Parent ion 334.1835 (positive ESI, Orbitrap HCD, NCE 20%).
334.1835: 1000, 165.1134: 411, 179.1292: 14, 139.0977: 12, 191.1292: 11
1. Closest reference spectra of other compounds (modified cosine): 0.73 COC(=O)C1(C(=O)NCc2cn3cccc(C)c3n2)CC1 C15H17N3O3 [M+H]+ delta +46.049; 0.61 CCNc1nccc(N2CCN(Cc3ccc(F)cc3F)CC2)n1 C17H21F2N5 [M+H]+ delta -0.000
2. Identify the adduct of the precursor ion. [M+H]+
3. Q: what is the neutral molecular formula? C17H21F2N5
4. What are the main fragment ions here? 165.1134 C8H13N4+
5. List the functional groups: tertiary amine; benzene ring; piperazine; pyrimidine; aryl fluoride
6. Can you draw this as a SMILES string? CCNc1ccnc(N2CCN(Cc3ccc(F)c(F)c3)CC2)n1
